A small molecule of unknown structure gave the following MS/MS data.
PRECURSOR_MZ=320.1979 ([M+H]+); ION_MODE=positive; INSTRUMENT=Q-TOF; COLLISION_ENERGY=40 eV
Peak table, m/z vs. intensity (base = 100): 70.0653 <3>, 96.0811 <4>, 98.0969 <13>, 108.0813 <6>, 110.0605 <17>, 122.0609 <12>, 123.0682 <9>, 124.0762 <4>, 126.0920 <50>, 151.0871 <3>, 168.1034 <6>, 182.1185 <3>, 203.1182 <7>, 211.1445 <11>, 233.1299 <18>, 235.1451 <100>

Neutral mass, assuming [M+H]+: 320.1979 - 1.0073 = 319.1906 Da.
Searched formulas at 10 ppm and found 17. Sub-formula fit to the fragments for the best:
C10H25N9OS +1.1 ppm, 97%
C17H25N3O3 +3.2 ppm, 98%
C12H26ClN7O +5.9 ppm, 88%
C11H26N7O2P +6.5 ppm, 100%
C10H22FN9O2 +8.1 ppm, 98%
Coverage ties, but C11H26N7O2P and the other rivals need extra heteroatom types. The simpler C17H25N3O3 is right (+3.2 ppm; RDBE 7).
What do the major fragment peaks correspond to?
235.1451 C13H19N2O2+, loss of C4H7NO
233.1299 C13H17N2O2+, loss of C4H9NO
211.1445 C11H19N2O2+, loss of C6H7NO
203.1182 C12H15N2O+, loss of C5H11NO2
126.0920 C7H12NO+, loss of C10H14N2O2
123.0682 C7H9NO+, loss of C10H17N2O2
122.0609 C7H8NO+, loss of C10H18N2O2
110.0605 C6H8NO+, loss of C11H18N2O2
98.0969 C6H12N+, loss of C11H14N2O3
Likely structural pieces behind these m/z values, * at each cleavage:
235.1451 *C(O)C1CCN(Cc2cc(OC)ccn2)CC1
233.1299 *C(O)C1CCN(Cc2cc(OC)ccn2)CC1
211.1445 *CN1CCC(C(O)C(=O)NC2CC2)CC1
203.1182 *C1CCN(Cc2cc(OC)ccn2)CC1
Structure: COc1ccnc(CN2CCC(C(O)C(=O)NC3CC3)CC2)c1 (C17H25N3O3).
